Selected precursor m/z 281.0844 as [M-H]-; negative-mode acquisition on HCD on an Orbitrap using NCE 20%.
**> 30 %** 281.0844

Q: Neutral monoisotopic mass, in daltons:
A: 282.0917
Q: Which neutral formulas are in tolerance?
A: C15H11FN4O (0.0 ppm), C9H19ClN4O2S (-0.2 ppm), C7H15FN6O3S (+2.3 ppm), C14H18O4S (-3.2 ppm), C12H12F2N4O2 (-4.1 ppm); 15 CHNOPSFCl formulas within 5 ppm
Q: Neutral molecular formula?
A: C15H11FN4O
Q: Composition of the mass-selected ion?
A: C15H10FN4O-
